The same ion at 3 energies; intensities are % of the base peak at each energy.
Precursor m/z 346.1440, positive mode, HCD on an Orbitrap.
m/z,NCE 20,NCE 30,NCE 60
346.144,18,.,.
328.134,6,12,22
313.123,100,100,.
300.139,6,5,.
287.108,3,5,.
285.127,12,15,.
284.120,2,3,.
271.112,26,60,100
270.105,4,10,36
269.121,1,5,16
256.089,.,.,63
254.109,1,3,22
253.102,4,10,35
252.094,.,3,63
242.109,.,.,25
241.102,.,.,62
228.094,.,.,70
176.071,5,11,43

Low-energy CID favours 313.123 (C22H17O2+), whereas high-energy CID favours 271.112 (C20H15O+).
Adduct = [M+H]+
Fragments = 328.134 C22H18NO2+; 313.123 C22H17O2+; 285.127 C21H17O+; 271.112 C20H15O+; 270.105 C20H14O+; 269.121 C20H15N+; 254.109 C20H14+; 253.102 C20H13+
Formula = C22H19NO3
Smiles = COc1ccc(C=CC(=O)NO)c(-c2ccc(-c3ccccc3)cc2)c1
Name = HDAC8-IN-1
